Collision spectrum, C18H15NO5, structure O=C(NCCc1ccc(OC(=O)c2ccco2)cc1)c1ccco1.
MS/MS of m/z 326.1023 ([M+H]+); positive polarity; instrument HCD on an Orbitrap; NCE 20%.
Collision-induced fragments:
minor, ≤ 5 %: 143.0854 187.0752 [C12H11O2+] 128.0619 171.0803 [C12H11O+]
intermediate, 5–30 %: 258.0760 [C14H12NO4+]
dominant, > 30 %: 326.1022 [C18H16NO5+] 215.0703 [C13H11O3+] 95.0126 [C5H3O2+]
